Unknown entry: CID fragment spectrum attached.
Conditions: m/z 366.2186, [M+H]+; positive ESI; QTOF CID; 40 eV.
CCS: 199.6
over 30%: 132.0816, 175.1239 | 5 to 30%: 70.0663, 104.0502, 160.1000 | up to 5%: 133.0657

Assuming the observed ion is [M+H]+, M is 366.2186 - 1.0073 = 365.2113 Da.
formula_candidates=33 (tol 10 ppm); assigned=C22H27N3O2; error=+2.7 ppm; rdbe=11
Main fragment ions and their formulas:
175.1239 C11H15N2+, loss of C11H13NO2
160.1000 C10H12N2+, loss of C12H16NO2
132.0816 C9H10N+, loss of C13H18N2O2
104.0502 C7H6N+, loss of C15H22N2O2
70.0663 C4H8N+, loss of C18H20N2O2
Parts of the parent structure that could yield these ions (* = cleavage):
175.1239 *CN1CCN(c2ccccc2)CC1
160.1000 *N1CCN(c2ccccc2)CC1
The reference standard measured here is N-(2-hydroxy-2,3-dihydro-1H-inden-1-yl)-3-(4-phenylpiperazin-1-yl)propanamide, C22H27N3O2, O=C(CCN1CCN(c2ccccc2)CC1)NC1c2ccccc2CC1O.
